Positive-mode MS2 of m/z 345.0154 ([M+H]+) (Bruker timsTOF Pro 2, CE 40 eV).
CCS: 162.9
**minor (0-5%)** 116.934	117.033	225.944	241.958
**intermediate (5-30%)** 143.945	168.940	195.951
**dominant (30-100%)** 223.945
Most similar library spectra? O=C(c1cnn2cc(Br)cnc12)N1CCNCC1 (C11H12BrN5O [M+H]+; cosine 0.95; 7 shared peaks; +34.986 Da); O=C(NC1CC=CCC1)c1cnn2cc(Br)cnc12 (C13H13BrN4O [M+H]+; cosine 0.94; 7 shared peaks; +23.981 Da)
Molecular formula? C12H11BrF2N4O
Precursor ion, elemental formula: C12H12BrF2N4O+
What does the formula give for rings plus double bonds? 8
Which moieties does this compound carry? amide; pyrazole; pyrimidine; aryl bromide
Molecule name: 6-bromo-N-cyclopropyl-N-(2,2-difluoroethyl)pyrazolo[1,5-a]pyrimidine-2-carboxamide
Assigned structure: O=C(c1cc2ncc(Br)cn2n1)N(CC(F)F)C1CC1
